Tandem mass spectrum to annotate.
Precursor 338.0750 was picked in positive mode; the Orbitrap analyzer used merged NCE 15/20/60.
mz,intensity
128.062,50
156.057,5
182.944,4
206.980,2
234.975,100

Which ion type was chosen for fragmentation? [M+H]+. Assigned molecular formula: C16H20BrNO2. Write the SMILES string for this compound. c1(CNCCCOCC)ccc(-c2ccc(Br)cc2)o1.
